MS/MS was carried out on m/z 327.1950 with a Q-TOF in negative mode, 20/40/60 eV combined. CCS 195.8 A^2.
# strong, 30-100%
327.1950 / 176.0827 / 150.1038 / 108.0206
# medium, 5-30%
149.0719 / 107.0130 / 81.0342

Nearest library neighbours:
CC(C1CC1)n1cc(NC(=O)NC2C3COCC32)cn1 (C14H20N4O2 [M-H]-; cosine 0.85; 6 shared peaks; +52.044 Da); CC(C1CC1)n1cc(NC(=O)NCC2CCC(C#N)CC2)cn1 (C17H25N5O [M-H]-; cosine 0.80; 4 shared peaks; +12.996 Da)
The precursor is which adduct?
[M-H]-
Which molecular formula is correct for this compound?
C17H24N6O
Predicted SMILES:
CC(C1CC1)n1cc(NC(=O)Nc2cnn(C3CCCC3)c2)cn1
